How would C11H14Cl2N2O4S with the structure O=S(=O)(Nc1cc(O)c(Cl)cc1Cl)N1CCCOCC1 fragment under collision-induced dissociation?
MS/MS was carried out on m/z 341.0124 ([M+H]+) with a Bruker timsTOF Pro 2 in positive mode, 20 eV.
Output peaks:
Intense, > 30 %: m/z 100.0772,164.0383,176.9754
Faint, ≤ 5 %: m/z 165.0369
Collision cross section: 166.9
